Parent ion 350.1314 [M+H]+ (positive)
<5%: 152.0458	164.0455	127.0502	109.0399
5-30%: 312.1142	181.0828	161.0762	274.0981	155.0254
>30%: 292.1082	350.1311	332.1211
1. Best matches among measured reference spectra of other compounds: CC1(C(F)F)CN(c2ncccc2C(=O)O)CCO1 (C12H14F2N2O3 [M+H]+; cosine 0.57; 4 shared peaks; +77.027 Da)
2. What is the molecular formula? C17H17F2N3O3
3. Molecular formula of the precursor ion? C17H18F2N3O3+
4. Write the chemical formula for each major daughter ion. 332.1211 C17H16F2N3O2+, 312.1142 C17H15FN3O2+, 292.1082 C17H14N3O2+
5. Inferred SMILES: c1cccc(C2(CNC(=O)c3c(C(=O)O)cnn3C)CC(F)(F)C2)c1
6. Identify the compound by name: 5-{[(3,3-difluoro-1-phenylcyclobutyl)methyl]carbamoyl}-1-methyl-1H-pyrazole-4-carboxylic acid
7. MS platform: Bruker timsTOF Pro 2
8. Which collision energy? 20 eV
9. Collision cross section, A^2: 176.4
